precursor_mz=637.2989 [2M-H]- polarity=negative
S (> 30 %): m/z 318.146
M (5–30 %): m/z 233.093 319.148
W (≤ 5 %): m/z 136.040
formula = C16H21N3O4
precursor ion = C32H41N6O8-
fragments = 318.146 C16H20N3O4-; 233.093 C12H13N2O3-; 136.040 C7H6NO2-
name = 3-[(2S)-1-[(propan-2-yl)carbamoyl]pyrrolidine-2-amido]benzoic acid
smiles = O=C(NC(C)C)N1CCCC1C(=O)Nc1cccc(C(=O)O)c1
instrument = Bruker timsTOF Pro 2
collision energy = 20 eV
ccs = 249.9
